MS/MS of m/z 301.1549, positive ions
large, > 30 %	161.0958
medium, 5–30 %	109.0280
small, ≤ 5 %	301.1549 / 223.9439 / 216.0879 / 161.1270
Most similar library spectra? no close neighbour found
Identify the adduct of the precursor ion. [M+H]+
Neutral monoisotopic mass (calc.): 300.1474
Formula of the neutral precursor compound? C17H20N2O3
MS2 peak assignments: 161.0958 C11H13O+, 109.0280 C6H5O2+
What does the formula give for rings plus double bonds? 9
Structure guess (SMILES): o1ccc(C(=O)NNC(=O)c2ccc(C(C)(C)C)cc2)c1C
Instrument: Orbitrap ID-X
CE: NCE 15%
